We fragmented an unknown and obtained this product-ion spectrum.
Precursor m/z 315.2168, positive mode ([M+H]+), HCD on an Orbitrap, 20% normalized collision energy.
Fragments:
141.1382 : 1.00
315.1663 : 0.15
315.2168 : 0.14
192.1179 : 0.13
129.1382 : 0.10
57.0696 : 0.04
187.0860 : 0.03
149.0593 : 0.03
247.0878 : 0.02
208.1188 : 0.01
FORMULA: C18H26N4O
SMILES: Cc1ccc(-c2noc(CCN3CCN(C(C)C)CC3)n2)cc1
NAME: 1-{2-[3-(4-methylphenyl)-1,2,4-oxadiazol-5-yl]ethyl}-4-(propan-2-yl)piperazine
